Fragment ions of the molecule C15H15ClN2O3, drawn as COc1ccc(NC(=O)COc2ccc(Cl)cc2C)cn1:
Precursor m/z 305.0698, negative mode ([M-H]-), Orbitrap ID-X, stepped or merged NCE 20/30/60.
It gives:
m/z 109.0165;0.02|124.0397;0.04|141.0106;1.00 "C7H6ClO-"|232.0402;0.12|247.0632;0.36 "C13H12ClN2O-"|305.0687;0.32 "C15H14ClN2O3-"
